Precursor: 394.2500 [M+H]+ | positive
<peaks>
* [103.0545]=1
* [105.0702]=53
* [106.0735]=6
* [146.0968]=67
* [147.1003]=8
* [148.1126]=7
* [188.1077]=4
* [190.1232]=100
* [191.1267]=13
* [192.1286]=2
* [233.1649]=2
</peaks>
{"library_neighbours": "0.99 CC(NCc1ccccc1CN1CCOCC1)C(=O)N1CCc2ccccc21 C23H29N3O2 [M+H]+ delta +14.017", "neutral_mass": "393.2416", "formula": "C24H31N3O2", "fragments": "190.1232 C12H16NO+, 188.1077 C12H14NO+, 148.1126 C10H14N+, 146.0968 C10H12N+, 105.0702 C8H9+", "smiles": "CC(NCc1ccccc1CN1CCOCC1)C(=O)N1CCCc2ccccc21", "instrument": "Bruker timsTOF Pro 2", "collision_energy": "40 eV", "ccs": "194.3"}
